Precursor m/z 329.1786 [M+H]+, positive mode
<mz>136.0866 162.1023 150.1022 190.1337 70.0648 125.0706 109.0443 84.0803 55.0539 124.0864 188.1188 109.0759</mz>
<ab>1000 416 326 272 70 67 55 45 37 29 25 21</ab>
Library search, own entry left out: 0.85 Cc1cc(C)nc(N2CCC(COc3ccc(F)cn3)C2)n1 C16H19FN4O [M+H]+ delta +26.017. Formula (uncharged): C18H24N4S. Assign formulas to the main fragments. 162.1023 C9H12N3+, 150.1022 C8H12N3+, 136.0866 C7H10N3+. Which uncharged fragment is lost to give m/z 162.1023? C9H13NS. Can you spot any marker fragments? 84.0803 = tetrahydropyridinium (piperidine type). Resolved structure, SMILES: Cc1cc(C)nc(N2CCC(N3CCc4sccc4C3)CC2)n1. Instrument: Orbitrap ID-X. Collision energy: NCE 60.
